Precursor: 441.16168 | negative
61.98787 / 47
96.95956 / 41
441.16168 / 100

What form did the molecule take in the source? [M+Cl]-. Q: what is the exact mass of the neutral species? 406.1926. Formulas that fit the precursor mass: C24H27ClN4 (-0.4 ppm), C21H30N2O4S (-0.9 ppm), C11H26ClF3N10O (-2.2 ppm), C16H33F2O7P (-2.3 ppm), C12H30N4O11 (+2.9 ppm); 61 CHNOPSFCl formulas within 5 ppm. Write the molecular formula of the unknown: C21H30N2O4S. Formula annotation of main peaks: 96.95956 HO4S-. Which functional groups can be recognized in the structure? amide, sulfonamide, benzene ring, morpholine. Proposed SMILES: O=C(CC1CC2CCC1C2)NCc1ccccc1CS(=O)(=O)N1CCOCC1. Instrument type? Orbitrap ID-X. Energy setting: merged NCE 15/20/60.
